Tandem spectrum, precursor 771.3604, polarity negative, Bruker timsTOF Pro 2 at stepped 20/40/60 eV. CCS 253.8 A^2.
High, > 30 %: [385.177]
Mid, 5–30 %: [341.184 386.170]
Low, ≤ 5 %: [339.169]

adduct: [2M-H]-
formula: C21H26N2O5
precursor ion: C42H51N4O10-
